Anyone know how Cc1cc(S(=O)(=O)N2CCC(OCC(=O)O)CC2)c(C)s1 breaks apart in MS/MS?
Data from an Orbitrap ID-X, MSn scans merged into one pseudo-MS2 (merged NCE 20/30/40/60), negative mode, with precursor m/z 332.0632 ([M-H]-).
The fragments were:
High (> 30 %): m/z 61.9705 [NOS-], 75.0082 [C2H3O3-], 79.9811 [H2NO2S-], 190.0000 [C6H8NO2S2-], 332.0625 [C13H18NO5S2-]
Mid (5–30 %): m/z 63.9623 [O2S-], 71.0501 [C4H7O-], 111.0272 [C6H7S-]
